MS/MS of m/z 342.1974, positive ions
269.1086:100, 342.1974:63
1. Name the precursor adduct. [M+H]+
2. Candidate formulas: C20H24FN3O (-0.6 ppm), C12H28FN5O3S (+1.3 ppm), C12H26ClF2N7 (-1.5 ppm); 15 CHNOPSFCl formulas within 5 ppm
3. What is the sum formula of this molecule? C20H24FN3O
4. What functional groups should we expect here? lactam, tertiary amine, aniline nitrogen, benzene ring, aryl fluoride
5. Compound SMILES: O=C1c2ccccc2NC(c2cccc(F)c2)N1CCN(CC)CC
6. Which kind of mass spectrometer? Orbitrap ID-X
7. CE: NCE 20%
